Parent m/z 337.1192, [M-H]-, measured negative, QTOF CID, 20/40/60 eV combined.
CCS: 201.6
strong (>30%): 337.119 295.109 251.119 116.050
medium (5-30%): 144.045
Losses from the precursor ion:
C2H2O (ketene) to 295.109
Top-ranked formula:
C19H18N2O4
Which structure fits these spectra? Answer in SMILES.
c1ccc(C(=O)O)cc1CNC(=O)C1Cc2ccccc2N1C(C)=O
